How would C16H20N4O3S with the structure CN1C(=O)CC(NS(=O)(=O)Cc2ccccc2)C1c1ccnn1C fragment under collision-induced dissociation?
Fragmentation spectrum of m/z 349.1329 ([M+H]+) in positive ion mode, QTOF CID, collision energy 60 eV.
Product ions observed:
m/z:
91.055,124.087,83.061,95.061,110.072,119.061,96.068,65.039,111.056
rel_int:
100,11,11,7,5,4,3,2,2
label:
C7H7+,C6H10N3+,C4H7N2+,C5H7N2+,C5H8N3+,C7H7N2+,C5H8N2+,-,C5H7N2O+
Collision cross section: 179.0
